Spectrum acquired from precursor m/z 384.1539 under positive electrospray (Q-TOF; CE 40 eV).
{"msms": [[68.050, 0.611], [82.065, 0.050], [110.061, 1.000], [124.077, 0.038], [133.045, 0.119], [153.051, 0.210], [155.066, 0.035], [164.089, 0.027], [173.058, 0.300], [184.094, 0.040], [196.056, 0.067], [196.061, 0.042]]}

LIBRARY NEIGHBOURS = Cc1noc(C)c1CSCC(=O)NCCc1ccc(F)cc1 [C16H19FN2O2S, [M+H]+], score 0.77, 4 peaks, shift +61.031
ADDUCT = [M+H]+
FORMULA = C18H20F3N3O3
PRECURSOR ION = C18H21F3N3O3+
SMILES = Cc1noc(C)c1CN(C)C(=O)C(=O)NC(C)c1cccc(C(F)(F)F)c1
